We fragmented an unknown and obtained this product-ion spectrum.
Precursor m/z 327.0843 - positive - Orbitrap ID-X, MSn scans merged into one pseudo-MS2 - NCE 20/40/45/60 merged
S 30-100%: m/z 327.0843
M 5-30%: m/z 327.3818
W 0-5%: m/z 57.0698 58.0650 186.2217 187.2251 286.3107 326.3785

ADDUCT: [M+Na]+
NEUTRAL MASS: 304.0947
FORMULA: C16H16O6
RDBE: 9
SMILES: CC(C)(O)C(O)COc1c2occc2cc2ccc(=O)oc12
NAME: Heraclenol
REPORTED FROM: Skimmia laureola, Rhadinothamnus rudis, Metrodorea flavida and 8 more
